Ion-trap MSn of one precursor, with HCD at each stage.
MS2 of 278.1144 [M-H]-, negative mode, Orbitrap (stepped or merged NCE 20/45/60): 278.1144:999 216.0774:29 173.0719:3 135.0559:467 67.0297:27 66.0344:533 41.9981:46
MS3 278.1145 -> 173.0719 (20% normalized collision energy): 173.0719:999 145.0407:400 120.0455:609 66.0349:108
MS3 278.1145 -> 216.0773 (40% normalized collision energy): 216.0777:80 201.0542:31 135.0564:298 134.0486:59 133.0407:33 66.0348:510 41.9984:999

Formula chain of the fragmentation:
C13H16N3O4- -(C2H6O2)-> C11H10N3O2-
FORMULA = C13H17N3O4
SMILES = O=C(NCC1COCCO1)c1cc(=O)[nH]c(C2CC2)n1
